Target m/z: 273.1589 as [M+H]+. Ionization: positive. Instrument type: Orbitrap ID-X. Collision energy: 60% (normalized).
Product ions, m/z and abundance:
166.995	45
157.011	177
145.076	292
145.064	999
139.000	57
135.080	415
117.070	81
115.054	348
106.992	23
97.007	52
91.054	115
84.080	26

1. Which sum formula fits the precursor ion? C16H21N2O2+
2. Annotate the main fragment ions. 145.076 C9H9N2+, 145.064 C10H9O+, 115.054 C9H7+
3. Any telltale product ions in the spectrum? 91.054 = benzyl/tropylium
4. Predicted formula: C16H20N2O2
5. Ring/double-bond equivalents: 8
6. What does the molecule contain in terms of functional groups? amide; lactam; benzene ring
7. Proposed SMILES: c1cc2c(cc1C(=O)NC1CCCCNC1=O)CCC2
